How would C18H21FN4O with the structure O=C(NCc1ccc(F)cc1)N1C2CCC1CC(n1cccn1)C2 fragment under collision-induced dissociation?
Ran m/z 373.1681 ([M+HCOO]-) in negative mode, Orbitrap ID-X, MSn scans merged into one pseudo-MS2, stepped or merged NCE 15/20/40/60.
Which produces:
44.998 = 1.00
67.030 = 0.05 (C3H3N2-)
148.087 = 0.09
327.162 = 0.05 (C18H20FN4O-)
337.107 = 0.06
